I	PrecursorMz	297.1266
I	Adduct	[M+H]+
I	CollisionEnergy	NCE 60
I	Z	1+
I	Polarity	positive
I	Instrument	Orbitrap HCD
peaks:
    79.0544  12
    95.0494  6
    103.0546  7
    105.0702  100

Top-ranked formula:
C14H20N2O3S
Propose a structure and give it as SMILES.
Cc1ccccc1CN(C)C(=O)CN1CCCS1(=O)=O
